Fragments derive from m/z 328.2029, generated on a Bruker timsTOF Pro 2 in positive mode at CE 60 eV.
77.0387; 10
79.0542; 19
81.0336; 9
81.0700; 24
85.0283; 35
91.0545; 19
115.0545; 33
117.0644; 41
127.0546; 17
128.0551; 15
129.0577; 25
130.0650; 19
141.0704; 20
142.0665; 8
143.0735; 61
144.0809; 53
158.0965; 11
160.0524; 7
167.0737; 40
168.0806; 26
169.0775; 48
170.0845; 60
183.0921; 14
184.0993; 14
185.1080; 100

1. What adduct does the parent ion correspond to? [M+H]+
2. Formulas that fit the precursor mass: C19H25N3O2 (+2.9 ppm), C14H25F4N3O (+6.9 ppm), C14H23F2N7 (-8.2 ppm), C9H29N9S2 (-9.5 ppm); 27 CHNOPSFCl formulas within 10 ppm
3. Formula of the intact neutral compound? C19H25N3O2
4. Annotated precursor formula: C19H26N3O2+
5. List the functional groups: amide, benzene ring, pyrazole
6. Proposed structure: Cc1cc(C)n(-c2ccccc2CNC(=O)CCC2CCCO2)n1
